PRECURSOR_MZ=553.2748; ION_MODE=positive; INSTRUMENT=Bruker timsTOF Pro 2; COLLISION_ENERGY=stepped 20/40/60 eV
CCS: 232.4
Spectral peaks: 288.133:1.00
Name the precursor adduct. [2M+Na]+
Formula: C13H19N3O3
